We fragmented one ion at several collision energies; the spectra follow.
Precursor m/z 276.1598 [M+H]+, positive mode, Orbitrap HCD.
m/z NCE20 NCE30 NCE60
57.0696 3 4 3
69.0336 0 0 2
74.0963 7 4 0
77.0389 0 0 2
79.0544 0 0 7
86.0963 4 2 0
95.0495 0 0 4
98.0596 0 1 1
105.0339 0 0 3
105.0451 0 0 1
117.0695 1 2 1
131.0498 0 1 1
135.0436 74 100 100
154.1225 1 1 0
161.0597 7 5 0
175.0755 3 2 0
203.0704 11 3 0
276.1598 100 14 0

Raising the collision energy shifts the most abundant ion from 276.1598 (C16H22NO3+) to 135.0436 (C8H7O2+).
fragments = 203.0704 C12H11O3+; 135.0436 C8H7O2+
formula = C16H21NO3
name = 4,5-Dihydropiperlonguminine
smiles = CC(C)CNC(=O)C=CCCc1ccc2c(c1)OCO2
